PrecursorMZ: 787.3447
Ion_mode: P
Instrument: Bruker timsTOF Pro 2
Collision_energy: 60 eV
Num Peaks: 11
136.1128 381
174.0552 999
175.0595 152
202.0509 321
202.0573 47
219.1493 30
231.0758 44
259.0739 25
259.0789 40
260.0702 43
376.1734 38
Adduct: [2M+H]+
Formula: C22H23N3O4
Fragments: 231.0758 C12H11N2O3+, 219.1493 C13H19N2O+, 202.0509 C11H8NO3+, 174.0552 C10H8NO2+, 136.1128 C9H14N+
Rdbe: 13
Groups: amide; imide; benzene ring
Smiles: Cc1cc(C)c(NC(=O)CNC(=O)C(C)N2C(=O)c3ccccc3C2=O)c(C)c1
